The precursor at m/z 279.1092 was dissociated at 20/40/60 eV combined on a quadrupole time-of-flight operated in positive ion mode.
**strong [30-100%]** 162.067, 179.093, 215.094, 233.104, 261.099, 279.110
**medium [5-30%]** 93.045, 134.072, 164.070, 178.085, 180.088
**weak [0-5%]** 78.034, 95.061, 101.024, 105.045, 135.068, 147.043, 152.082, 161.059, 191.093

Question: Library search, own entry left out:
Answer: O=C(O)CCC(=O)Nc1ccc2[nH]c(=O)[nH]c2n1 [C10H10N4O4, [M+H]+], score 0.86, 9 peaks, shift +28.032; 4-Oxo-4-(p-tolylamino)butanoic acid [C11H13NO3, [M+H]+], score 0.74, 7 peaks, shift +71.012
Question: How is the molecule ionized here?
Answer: [M+H]+
Question: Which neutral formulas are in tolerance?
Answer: C12H14N4O4 (+1.5 ppm), C15H13F3N2 (-4.2 ppm), C7H15ClN8O2 (+4.6 ppm), C11H19ClN2O4 (-5.1 ppm), C11H17F2N2O2P (+8.5 ppm); 23 CHNOPSFCl formulas within 10 ppm
Question: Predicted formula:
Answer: C12H14N4O4
Question: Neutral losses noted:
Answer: H2O (water) to 261.099, CH2O2 (formic acid (or H2O + CO)) to 233.104
Question: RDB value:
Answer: 8
Question: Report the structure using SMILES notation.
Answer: c12ccc(NC(=O)CCC(=O)O)nc1n(C)c(=O)n2C
Question: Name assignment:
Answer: 3-({1,3-dimethyl-2-oxo-1H,2H,3H-imidazo[4,5-b]pyridin-5-yl}carbamoyl)propanoic acid
